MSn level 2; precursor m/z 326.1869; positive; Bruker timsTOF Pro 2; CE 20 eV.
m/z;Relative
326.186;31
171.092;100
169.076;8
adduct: [M+H]+
formula: C19H23N3O2
fragments: 171.092 C11H11N2+; 169.076 C11H9N2+
rdbe: 10
smiles: O=C(O)CCC1CCN(Cc2ccc(-c3ccccn3)nc2)CC1
